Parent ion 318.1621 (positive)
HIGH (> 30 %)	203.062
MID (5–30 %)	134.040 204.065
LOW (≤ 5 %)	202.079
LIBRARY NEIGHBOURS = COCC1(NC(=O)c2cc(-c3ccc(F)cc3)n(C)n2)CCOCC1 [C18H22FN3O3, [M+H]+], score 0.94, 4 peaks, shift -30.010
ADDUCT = [M+H]+
FORMULA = C17H20FN3O2
PRECURSOR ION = C17H21FN3O2+
FRAGMENTS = 203.062 C11H8FN2O+
GROUPS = amide, methoxy, benzene ring, pyrazole, aryl fluoride
SMILES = c1cc(F)ccc1-c1cc(C(=O)NC2CCCC2OC)nn1C
INSTRUMENT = Bruker timsTOF Pro 2
COLLISION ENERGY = 40 eV
CCS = 177.7
